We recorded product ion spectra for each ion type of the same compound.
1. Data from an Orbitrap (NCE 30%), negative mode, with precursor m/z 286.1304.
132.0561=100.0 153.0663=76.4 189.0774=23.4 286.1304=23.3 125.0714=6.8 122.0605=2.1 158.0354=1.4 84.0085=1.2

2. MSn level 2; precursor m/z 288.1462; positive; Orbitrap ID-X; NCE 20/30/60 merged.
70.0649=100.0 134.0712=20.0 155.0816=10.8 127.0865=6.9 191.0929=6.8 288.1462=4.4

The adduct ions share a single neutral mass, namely 287.1377 from 286.1304 as [M-H]-; 287.1389 from 288.1462 as [M+H]+.
formula	C14H17N5O2
fragments	from the [M+H]+ precursor, 191.0929 C9H11N4O+; 155.0816 C7H11N2O2+; 134.0712 C7H8N3+; 127.0865 C6H11N2O+; 70.0649 C4H8N+
smiles	C(=O)(CNC(=O)C1CCCN1)Nc1ccc2cn[nH]c2c1
